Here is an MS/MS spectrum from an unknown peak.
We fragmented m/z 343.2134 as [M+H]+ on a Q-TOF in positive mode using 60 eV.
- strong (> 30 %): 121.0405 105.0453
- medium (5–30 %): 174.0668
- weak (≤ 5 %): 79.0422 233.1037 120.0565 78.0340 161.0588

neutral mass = 342.2056
precursor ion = C19H27N4O2+
fragments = 174.0668 C9H8N3O+, 79.0422 C5H5N+
formula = C19H26N4O2
groups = amide, pyridine, long alkyl chain
smiles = CN(C(=O)CCc1nc(-c2ccncc2)no1)C1CCCCCCC1
name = N-cyclooctyl-N-methyl-3-[3-(pyridin-4-yl)-1,2,4-oxadiazol-5-yl]propanamide
